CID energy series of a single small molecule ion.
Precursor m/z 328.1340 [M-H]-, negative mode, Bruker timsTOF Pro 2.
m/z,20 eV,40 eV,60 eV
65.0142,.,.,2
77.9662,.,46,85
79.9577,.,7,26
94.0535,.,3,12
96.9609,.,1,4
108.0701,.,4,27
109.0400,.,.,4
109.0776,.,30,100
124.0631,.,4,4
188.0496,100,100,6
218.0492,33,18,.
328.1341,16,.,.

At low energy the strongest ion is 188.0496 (C6H10N3O2S-), but at high energy 109.0776 (C6H9N2-) outgrows it.
{"fragments": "218.0492 C8H12NO4S-, 188.0496 C6H10N3O2S-, 109.0776 C6H9N2-, 108.0701 C6H8N2-, 94.0535 C5H6N2-, 79.9577 O3S-, 77.9662 NO2S-", "formula": "C14H23N3O4S", "smiles": "CC(C)c1nc(S(=O)(=O)NC2CCCCCC2C(=O)O)c[nH]1"}
